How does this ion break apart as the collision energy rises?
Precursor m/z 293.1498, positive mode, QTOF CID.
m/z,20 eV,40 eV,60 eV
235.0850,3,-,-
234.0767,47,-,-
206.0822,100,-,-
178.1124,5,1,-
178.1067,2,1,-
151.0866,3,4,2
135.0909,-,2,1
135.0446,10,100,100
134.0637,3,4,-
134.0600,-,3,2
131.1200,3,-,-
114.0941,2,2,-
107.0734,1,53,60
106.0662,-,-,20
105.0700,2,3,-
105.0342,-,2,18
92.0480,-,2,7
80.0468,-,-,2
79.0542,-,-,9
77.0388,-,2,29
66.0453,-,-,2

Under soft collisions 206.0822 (C11H12NO3+) leads; under hard collisions 135.0446 (C8H7O2+) leads.
adduct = [M+H]+
formula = C15H20N2O4
smiles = CCN(C)C(=O)C(C)NC(=O)Cc1ccc2c(c1)OCO2
name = 2-[2-(1,3-dioxaindan-5-yl)acetamido]-N-ethyl-N-methylpropanamide
